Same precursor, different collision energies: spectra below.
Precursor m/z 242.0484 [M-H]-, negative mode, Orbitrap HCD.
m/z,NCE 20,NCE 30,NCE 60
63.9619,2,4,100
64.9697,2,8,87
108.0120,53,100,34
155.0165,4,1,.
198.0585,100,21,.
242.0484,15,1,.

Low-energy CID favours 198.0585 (C9H12NO2S-), whereas high-energy CID favours 63.9619 (O2S-).
FORMULA: C10H13NO4S
SMILES: Cc1ccc(S(=O)(=O)N(C)C)cc1C(=O)O
